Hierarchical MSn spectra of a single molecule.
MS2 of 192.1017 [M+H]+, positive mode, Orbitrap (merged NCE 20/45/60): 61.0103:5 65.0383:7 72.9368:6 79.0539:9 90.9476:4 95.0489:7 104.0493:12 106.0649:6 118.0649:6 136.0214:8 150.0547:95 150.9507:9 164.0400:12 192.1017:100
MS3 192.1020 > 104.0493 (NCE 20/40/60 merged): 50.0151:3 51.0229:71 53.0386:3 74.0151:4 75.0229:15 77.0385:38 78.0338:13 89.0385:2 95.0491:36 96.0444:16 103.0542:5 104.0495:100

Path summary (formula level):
C11H14NO2+ -(C4H8O2)-> C7H6N+
{"formula": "C11H13NO2", "smiles": "O=C(O)c1cccc(N2CCCC2)c1"}
